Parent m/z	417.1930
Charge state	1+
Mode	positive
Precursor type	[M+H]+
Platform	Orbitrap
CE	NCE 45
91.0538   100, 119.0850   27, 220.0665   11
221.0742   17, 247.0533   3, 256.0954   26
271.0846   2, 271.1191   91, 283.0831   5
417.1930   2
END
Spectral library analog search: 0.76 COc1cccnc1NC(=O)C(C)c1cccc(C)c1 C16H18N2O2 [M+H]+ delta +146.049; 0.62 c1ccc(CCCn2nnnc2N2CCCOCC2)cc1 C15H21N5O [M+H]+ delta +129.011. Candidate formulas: C11H23F3N10O4 (+0.3 ppm), C24H24N4O3 (+2.1 ppm), C15H29N8O2PS (-3.5 ppm), C24H24F4N2 (-4.4 ppm); 65 CHNOPSFCl formulas within 5 ppm. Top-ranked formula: C24H24N4O3. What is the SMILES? CCC(C(=O)Nc1cc(-c2cn3nc(OC)ccc3n2)ccc1OC)c1ccccc1.
